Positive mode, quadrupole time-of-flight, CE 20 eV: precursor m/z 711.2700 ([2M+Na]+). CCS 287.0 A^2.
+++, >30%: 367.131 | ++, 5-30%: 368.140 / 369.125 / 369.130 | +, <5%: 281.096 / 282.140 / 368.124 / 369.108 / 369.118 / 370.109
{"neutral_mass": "344.1404", "formula": "C18H21ClN4O", "precursor_ion": "C36H42Cl2N8NaO2+"}
